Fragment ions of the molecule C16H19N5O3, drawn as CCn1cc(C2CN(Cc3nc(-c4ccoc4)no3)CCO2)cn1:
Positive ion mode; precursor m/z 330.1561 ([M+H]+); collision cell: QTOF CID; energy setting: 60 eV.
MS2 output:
80.050 36 C5H6N+
81.045 100 C4H5N2+
93.045 33 C5H5N2+
95.060 96 C5H7N2+
98.061 31 C5H8NO+
107.061 28 C6H7N2+
109.077 97 C6H9N2+
120.056 41 C6H6N3+
121.077 27 C7H9N2+
123.092 45 C7H11N2+
134.072 36 C7H8N3+
148.087 34 C8H10N3+
Collision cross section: 173.6
